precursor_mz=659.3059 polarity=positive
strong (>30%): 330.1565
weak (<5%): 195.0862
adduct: [2M+H]+
neutral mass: 329.1488
formula: C16H19N5O3
instrument: Bruker timsTOF Pro 2
collision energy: 20 eV
ccs: 234.8
